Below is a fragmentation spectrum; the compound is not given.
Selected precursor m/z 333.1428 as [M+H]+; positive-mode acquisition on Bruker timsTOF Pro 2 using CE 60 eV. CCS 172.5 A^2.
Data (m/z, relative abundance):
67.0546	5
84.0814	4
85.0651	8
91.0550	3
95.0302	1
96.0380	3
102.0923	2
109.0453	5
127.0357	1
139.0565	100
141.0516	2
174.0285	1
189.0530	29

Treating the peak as [M+H]+ leaves a neutral of 333.1428 - 1.0073 = 332.1355 Da.
Mass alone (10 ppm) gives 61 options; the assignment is C15H19F3N2O3, error +2.2 ppm, RDBE 6.
Taking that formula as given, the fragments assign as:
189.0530 C9H8F3O+, loss of C6H12N2O2
85.0651 C5H9O+, loss of C10H11F3N2O2
84.0814 C5H10N+, loss of C10H10F3NO3
67.0546 C5H7+, loss of C10H13F3N2O3
Suggested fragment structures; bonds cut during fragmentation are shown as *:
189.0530 *C(c1ccc(OC)cc1)C(F)(F)F
85.0651 *CC1CCCO1
We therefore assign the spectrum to c1cc(C(NC(=O)NCC2CCCO2)C(F)(F)F)ccc1OC, a compound of formula C15H19F3N2O3.
